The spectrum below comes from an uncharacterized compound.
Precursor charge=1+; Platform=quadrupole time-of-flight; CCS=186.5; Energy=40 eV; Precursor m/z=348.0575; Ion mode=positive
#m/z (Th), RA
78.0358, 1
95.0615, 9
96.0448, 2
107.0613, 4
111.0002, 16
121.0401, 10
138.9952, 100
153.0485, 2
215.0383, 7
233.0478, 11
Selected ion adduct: [M+H]+
Formula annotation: C16H14ClN3O2S
Identify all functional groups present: amide; thioether; benzene ring; pyridine; aryl chloride
Structure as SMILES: O=C(Nc1cccnc1)C1CSCN1C(=O)c1ccc(Cl)cc1
